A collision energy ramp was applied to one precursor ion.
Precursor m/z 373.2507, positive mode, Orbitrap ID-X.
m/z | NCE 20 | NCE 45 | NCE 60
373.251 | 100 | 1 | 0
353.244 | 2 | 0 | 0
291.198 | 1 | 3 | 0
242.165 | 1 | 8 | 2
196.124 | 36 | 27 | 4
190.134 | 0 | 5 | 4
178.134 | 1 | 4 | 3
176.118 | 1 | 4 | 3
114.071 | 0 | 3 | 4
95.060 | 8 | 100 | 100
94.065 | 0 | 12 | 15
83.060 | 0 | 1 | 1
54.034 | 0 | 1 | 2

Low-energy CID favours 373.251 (C20H30FN6+), whereas high-energy CID favours 95.060 (C5H7N2+).
ADDUCT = [M+H]+
FRAGMENTS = 196.124 C10H15FN3+; 95.060 C5H7N2+; 94.065 C6H8N+
FORMULA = C20H29FN6
SMILES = Cc1nc2c(c(N(C)CC3CC(F)CN3Cc3nccn3C)n1)CCCC2
